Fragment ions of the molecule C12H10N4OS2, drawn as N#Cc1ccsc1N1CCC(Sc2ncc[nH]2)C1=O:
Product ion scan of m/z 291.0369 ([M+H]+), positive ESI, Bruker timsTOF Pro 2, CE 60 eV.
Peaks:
FAINT: 93.045	121.994
MODERATE: 72.999	74.006	107.991	122.006	123.005	127.033	129.046	130.053	136.022	137.018	149.989	161.018	163.034	191.028
INTENSE: 100.010	101.017	110.007	135.003
